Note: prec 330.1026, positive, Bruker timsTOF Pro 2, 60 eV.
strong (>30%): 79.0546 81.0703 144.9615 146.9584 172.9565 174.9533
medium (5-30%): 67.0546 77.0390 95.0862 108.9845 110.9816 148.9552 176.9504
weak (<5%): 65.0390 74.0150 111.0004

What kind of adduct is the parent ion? [M+H]+
Monoisotopic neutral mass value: 329.0949
Best-matching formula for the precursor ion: C16H22Cl2NO2+
Note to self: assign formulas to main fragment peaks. 172.9565 C7H3Cl2O+; 144.9615 C6H3Cl2+; 108.9845 C6H2Cl+; 81.0703 C6H9+; 79.0546 C6H7+
Which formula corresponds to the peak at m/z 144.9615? C6H3Cl2+
The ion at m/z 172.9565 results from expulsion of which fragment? C9H19NO
Key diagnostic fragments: 77.0390 = phenyl
Which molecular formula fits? C16H21Cl2NO2
Note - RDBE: 6
Present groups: amide; alcohol; benzene ring; aryl chloride
Which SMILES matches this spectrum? O=C(NC(CCO)C1CCCCC1)c1ccc(Cl)cc1Cl
Identified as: 2,4-dichloro-N-(1-cyclohexyl-3-hydroxypropyl)benzamide
